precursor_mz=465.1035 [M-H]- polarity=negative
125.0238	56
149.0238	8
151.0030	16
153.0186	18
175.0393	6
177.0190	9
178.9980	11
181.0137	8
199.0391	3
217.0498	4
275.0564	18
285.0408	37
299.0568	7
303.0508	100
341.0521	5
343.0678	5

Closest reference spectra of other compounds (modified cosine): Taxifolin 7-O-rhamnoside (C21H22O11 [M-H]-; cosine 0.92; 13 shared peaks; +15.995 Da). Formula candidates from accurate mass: C21H22O12 (-0.8 ppm), C16H24F5N2O4PS (-1.5 ppm), C14H25ClF6N2O4S (-4.3 ppm); 198 CHNOPSFCl formulas within 5 ppm. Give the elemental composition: C21H22O12. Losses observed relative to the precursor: C6H10O5 (an anhydrohexose) to 303.0508; C6H12O6 (a hexose) to 285.0408. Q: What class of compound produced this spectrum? Flavonoids. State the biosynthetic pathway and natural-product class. Shikimates and Phenylpropanoids / Flavonoids. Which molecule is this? Taxifolin 7-glucoside. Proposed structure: c12cc(OC3OC(CO)C(O)C(O)C3O)cc(O)c1C(=O)C(O)C(c1ccc(O)c(O)c1)O2. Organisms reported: Rhododendron prunifolium, Rhododendron bakeri. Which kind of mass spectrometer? Orbitrap ID-X. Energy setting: stepped or merged NCE 20/30/60.
